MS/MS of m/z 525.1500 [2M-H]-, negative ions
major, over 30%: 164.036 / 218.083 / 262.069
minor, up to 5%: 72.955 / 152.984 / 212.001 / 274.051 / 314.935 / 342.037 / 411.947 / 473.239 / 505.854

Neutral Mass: 263.0794
Formula: C13H13NO5
Name: 1-(1,3-dioxaindane-5-carbonyl)pyrrolidine-3-carboxylic acid
Smiles: O=C(O)C1CCN(C(=O)c2ccc3c(c2)OCO3)C1
Instrument: Bruker timsTOF Pro 2
Collision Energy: stepped 20/40/60 eV
Ccs: 276.3
